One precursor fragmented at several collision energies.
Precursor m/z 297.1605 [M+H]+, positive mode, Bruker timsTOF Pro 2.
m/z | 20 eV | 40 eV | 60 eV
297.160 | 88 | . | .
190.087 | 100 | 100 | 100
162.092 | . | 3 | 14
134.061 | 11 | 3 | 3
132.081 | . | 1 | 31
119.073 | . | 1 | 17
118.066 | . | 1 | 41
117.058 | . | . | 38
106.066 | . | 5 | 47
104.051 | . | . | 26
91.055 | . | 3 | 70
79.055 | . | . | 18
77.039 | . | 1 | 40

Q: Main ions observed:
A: 190.087 C11H12NO2+, 162.092 C10H12NO+, 134.061 C8H8NO+, 132.081 C9H10N+, 118.066 C8H8N+, 117.058 C8H7N+, 106.066 C7H8N+, 104.051 C7H6N+
Q: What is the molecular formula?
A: C18H20N2O2
Q: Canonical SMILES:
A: CN(C(=O)c1ccc(N2CCOCC2)cc1)c1ccccc1
